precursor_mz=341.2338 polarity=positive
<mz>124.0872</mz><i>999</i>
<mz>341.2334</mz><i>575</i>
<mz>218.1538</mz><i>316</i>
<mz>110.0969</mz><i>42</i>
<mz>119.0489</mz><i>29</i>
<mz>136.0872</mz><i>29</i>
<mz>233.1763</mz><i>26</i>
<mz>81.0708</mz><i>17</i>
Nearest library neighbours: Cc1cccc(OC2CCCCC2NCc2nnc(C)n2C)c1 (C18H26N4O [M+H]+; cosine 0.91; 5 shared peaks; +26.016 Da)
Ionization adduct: [M+H]+
Anyone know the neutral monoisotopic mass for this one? 340.2263
Anyone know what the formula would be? C20H28N4O
What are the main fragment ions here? 218.1538 C14H20NO+, 124.0872 C6H10N3+, 110.0969 C7H12N+
In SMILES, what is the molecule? Cc1cccc(OC2CCCCC2NCc2nnc(C3CC3)n2C)c1
Which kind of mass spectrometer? Bruker timsTOF Pro 2
Collision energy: 20 eV
CCS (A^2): 267.3
